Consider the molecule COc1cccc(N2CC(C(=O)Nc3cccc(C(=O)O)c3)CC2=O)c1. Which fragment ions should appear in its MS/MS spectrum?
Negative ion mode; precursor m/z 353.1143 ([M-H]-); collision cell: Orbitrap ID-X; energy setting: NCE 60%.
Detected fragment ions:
mz,intensity,formula
146.060,999,C9H8NO-
174.055,235,C10H8NO2-
92.050,181,C6H6N-
98.024,70,C4H4NO2-
144.045,48,C9H6NO-
157.029,48,C10H5O2-
41.998,38,CNO-
131.050,35,C9H7O-
176.071,33,C10H10NO2-
218.045,28,C11H8NO4-
128.050,21,C9H6N-
